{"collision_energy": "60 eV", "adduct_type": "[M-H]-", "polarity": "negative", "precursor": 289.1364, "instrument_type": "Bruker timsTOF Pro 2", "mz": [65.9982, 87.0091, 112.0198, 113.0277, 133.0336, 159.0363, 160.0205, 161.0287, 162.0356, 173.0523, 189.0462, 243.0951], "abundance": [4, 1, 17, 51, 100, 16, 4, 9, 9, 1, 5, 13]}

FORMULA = C16H19FN2O2
SMILES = c1(C(=O)N2CCC(C)(COC)C2)c[nH]c2cccc(F)c12
